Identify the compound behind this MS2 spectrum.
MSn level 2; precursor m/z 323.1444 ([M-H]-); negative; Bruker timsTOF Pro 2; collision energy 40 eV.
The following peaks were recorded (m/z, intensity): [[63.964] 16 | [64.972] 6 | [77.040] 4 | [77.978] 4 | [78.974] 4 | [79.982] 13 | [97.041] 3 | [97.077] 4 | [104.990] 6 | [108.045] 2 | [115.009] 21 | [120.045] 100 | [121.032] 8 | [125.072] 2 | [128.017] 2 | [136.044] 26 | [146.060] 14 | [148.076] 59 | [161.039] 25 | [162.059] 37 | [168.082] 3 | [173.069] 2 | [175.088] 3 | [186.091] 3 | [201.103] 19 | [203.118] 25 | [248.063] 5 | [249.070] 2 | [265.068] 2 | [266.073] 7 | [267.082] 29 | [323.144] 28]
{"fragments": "162.059 C6H12NO2S-; 148.076 C9H10NO-; 120.045 C7H6NO-", "formula": "C16H24N2O3S", "groups": "amide; sulfonamide; benzene ring; piperidine", "smiles": "C1(NS(=O)(=O)CCCC)CCN(C(=O)c2ccccc2)CC1"}
